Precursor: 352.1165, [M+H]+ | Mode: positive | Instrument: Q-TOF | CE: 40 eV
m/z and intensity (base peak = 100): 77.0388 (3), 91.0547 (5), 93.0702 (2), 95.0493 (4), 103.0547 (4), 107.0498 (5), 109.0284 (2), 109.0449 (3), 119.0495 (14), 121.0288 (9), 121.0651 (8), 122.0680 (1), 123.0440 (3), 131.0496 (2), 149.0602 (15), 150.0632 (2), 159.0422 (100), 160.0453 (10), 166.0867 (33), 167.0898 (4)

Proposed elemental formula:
C18H16F3NO3
Best-matching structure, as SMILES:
O=C(Cc1cccc(C(F)(F)F)c1)NCC1COc2ccccc2O1
